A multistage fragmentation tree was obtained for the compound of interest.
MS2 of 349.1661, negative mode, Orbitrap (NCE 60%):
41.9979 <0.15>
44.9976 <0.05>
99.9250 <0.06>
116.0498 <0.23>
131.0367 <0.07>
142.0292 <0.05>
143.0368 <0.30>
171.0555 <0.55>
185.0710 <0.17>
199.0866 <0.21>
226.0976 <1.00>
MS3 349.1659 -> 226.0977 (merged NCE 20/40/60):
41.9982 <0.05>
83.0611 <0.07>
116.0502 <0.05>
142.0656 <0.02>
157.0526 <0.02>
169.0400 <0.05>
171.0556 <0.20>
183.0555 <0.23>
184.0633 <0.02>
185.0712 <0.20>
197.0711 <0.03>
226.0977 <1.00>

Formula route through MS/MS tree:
C20H21N4O2- -(C7H9NO)-> C13H12N3O-
ADDUCT	[M-H]-
FORMULA	C20H22N4O2
SMILES	COc1ccc(CN2CCN(C(=O)c3c[nH]c4ccccc34)CC2)cn1
NAME	3-{4-[(6-METHOXYPYRIDIN-3-YL)METHYL]PIPERAZINE-1-CARBONYL}-1H-INDOLE
